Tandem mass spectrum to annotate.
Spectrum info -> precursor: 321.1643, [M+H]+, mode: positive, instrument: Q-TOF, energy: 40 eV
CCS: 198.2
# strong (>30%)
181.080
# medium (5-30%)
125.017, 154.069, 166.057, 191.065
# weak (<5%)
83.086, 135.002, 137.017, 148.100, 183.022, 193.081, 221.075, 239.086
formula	C17H24N2O2S
smiles	CC(C)(C)c1cc(NC(=O)COC2CCCCC2)c(C#N)s1
